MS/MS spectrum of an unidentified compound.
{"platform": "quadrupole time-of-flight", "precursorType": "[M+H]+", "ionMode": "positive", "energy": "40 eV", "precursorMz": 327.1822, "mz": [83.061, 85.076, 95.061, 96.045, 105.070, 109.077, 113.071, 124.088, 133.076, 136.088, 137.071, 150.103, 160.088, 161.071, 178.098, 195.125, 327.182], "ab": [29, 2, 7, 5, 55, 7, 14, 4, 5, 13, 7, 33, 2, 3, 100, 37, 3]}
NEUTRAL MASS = 326.1743
FORMULA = C18H22N4O2
RDBE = 10
GROUPS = amide; lactam; benzene ring; imidazole
SMILES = Cc1cccc(CC(=O)NC2CCC(=O)NC2c2cncn2C)c1
